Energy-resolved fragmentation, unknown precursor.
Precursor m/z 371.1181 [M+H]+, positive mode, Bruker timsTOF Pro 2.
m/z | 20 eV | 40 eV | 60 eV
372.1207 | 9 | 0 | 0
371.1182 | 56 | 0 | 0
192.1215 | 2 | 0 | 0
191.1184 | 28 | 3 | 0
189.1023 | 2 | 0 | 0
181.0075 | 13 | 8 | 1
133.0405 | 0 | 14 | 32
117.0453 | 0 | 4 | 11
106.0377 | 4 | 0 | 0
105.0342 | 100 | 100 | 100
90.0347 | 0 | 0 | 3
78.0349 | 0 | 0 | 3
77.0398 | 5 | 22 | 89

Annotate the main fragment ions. 191.1184 C11H15N2O+, 181.0075 C7H5N2O2S+, 117.0453 C7H5N2+, 105.0342 C7H5O+, 77.0398 C6H5+
Which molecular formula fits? C18H18N4O3S
Structure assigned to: 1-benzoyl-4-{1H-pyrrolo[2,3-b]pyridine-3-sulfonyl}piperazine
Give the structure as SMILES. O=C(c1ccccc1)N1CCN(S(=O)(=O)c2c[nH]c3ncccc23)CC1
